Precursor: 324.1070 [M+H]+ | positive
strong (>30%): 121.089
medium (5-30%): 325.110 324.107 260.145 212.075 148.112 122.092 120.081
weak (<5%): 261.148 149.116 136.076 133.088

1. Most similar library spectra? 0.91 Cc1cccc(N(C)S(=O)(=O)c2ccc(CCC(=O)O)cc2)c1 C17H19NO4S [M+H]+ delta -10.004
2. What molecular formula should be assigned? C16H18FNO3S
3. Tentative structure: Cc1ccc(N(C)S(=O)(=O)CCOc2ccc(F)cc2)cc1
4. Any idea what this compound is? 2-(4-fluorophenoxy)-N-methyl-N-(4-methylphenyl)ethane-1-sulfonamide
5. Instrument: Bruker timsTOF Pro 2
6. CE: 20 eV
7. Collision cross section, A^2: 169.7
